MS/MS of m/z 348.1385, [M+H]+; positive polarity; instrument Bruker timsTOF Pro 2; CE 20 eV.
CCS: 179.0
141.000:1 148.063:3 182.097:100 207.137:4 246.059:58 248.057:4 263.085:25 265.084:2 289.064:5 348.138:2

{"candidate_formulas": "C25H17NO (+0.6 ppm), C17H21N3O3S (+2.5 ppm), C14H25ClF3NOS (+4.3 ppm), C13H27ClFNO4S (-6.1 ppm), C12H19F2N7OS (-8.0 ppm); 73 CHNOPSFCl formulas within 10 ppm", "formula": "C17H21N3O3S", "smiles": "N(c1ccccc1CNC(=O)NCCC)S(=O)(=O)c1ccccc1"}
